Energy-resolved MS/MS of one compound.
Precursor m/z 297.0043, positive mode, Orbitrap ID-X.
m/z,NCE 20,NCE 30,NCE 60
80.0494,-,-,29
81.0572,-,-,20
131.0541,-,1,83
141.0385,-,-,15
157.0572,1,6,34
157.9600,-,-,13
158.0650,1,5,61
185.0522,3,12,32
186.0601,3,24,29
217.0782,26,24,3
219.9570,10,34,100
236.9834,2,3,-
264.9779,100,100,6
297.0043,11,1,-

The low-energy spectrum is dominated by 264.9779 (C8H8BrF2N2O+), the high-energy spectrum by 219.9570 (C7H5BrF2N+).
Adduct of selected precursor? [M+H]+
Identify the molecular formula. C9H11BrF2N2O2
Annotation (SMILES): COC(=O)c1cc(Br)cn1CC(F)(F)CN
